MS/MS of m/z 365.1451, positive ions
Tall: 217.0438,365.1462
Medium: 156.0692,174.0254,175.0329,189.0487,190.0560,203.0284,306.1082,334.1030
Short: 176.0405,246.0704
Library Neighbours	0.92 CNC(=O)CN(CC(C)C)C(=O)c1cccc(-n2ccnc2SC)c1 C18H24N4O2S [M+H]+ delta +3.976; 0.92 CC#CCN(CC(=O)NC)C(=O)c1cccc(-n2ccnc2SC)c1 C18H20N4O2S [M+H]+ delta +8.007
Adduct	[M+H]+
Formula	C17H21FN4O2S
Fragments	334.1030 C16H17FN3O2S+, 190.0560 C10H10N2S+, 175.0329 C9H7N2S+
Neutral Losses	CH5N (methylamine) to 334.1030
Name	2-[N-(3-fluoropropyl)-1-{3-[2-(methylsulfanyl)-1H-imidazol-1-yl]phenyl}formamido]-N-methylacetamide
Smiles	CNC(=O)CN(CCCF)C(=O)c1cccc(-n2ccnc2SC)c1
Instrument	Bruker timsTOF Pro 2
Collision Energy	stepped 20/40/60 eV
Ccs	187.0
